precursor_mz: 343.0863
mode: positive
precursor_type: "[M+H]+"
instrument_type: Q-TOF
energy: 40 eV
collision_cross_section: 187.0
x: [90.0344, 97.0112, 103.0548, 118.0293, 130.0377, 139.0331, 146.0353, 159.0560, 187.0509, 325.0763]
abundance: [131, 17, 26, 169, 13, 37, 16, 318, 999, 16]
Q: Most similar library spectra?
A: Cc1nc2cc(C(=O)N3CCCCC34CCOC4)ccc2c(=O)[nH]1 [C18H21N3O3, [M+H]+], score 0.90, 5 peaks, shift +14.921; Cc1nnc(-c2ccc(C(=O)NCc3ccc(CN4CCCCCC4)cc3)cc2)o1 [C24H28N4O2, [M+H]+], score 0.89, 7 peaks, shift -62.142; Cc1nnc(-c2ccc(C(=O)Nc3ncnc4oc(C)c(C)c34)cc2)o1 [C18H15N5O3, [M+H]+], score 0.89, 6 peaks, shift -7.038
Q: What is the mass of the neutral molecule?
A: 342.0787
Q: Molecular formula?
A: C16H14N4O3S
Q: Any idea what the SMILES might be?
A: Cc1nnc(-c2cccc(C(=O)Nc3nc4c(s3)COCC4)c2)o1
